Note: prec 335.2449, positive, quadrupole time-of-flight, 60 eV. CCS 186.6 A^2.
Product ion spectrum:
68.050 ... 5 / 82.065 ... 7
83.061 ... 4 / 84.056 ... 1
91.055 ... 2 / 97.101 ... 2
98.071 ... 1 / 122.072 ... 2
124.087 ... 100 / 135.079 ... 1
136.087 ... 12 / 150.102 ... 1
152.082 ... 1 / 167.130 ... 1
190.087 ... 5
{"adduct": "[M+H]+", "neutral_mass": "334.2369", "precursor_ion": "C18H31N4O2+", "formula": "C18H30N4O2", "rdbe": "6", "smiles": "CC(OC1CCCCCC1)C(=O)N(C)Cc1nnc(C2CC2)n1C"}
